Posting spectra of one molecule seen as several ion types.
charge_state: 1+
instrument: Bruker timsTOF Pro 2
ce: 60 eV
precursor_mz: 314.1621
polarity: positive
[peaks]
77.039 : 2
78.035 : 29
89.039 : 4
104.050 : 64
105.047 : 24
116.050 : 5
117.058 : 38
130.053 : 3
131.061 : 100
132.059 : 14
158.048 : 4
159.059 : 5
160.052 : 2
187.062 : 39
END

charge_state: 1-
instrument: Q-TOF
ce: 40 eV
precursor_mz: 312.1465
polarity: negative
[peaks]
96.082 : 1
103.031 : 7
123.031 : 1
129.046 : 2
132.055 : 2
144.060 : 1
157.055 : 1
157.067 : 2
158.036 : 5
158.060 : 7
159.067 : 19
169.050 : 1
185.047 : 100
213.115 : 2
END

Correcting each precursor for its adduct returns 313.1548 from 314.1621 as [M+H]+; 313.1538 from 312.1465 as [M-H]-.
Q: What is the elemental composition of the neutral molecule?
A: C16H19N5O2
Q: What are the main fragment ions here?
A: from the [M+H]+ precursor, 187.062 C9H7N4O+; 105.047 C6H5N2+; 78.035 C5H4N+
Q: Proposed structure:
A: C=C(C)CN(CC)C(=O)C(=O)Nc1c[nH]nc1-c1ccccn1
